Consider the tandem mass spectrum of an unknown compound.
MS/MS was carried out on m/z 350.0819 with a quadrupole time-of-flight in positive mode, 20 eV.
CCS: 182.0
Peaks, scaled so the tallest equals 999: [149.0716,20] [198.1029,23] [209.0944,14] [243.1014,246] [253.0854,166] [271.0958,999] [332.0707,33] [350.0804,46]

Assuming [M+H]+, what neutral mass results? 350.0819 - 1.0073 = 349.0746 Da.
Mass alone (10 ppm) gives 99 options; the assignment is C15H15N3O5S, error +4.0 ppm, RDBE 10.
Going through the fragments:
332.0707 C15H14N3O4S+, loss of water (H2O)
271.0958 C14H13N3O3+, loss of CH3O2S
Assign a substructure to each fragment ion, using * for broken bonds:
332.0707 *C(=O)c1cccc(C(=O)Nc2cc(C)ccc2NS(C)(=O)=O)n1
271.0958 *Nc1ccc(C)cc1NC(=O)c1cccc(C(=O)O)n1
The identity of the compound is Cc1ccc(NS(C)(=O)=O)c(NC(=O)c2cccc(C(=O)O)n2)c1, formula C15H15N3O5S.
